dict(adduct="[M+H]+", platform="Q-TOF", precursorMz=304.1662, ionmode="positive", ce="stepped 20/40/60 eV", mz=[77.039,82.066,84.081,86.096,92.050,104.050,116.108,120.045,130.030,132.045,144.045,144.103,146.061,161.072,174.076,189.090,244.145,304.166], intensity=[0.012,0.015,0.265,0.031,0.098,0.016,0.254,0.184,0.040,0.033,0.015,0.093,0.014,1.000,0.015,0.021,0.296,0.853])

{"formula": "C16H21N3O3", "groups": "ester; methoxy; secondary amine; benzene ring; pyrimidine", "smiles": "COC(=O)C(NCc1nc2ccccc2c(=O)n1C)C(C)C"}
